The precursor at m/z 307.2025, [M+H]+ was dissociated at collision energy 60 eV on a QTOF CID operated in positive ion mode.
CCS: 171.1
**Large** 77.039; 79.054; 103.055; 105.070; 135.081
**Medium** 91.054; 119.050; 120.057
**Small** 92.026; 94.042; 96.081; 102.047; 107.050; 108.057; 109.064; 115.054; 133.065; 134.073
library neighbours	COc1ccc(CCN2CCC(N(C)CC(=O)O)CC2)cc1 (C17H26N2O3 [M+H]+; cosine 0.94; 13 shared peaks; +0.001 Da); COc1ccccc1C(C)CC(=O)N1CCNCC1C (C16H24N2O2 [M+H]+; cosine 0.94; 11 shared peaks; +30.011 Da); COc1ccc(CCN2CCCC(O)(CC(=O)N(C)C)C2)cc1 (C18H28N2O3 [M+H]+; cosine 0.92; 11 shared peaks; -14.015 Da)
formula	C17H26N2O3
fragments	105.070 C8H9+, 103.055 C8H7+, 79.054 C6H7+
diagnostic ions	91.054 = benzyl/tropylium; 77.039 = phenyl
groups	amide, alcohol, methoxy, tertiary amine, benzene ring, piperidine
smiles	CNC(=O)CC1(O)CCCN(CCc2ccc(OC)cc2)C1
